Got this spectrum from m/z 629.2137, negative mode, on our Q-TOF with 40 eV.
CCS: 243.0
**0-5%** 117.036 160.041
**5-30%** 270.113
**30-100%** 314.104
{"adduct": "[2M-H]-", "neutral_mass": "315.1107", "formula": "C17H17NO5", "smiles": "o1cc(C(=O)N2CC3COCCC3(C(=O)O)C2)c2ccccc12"}
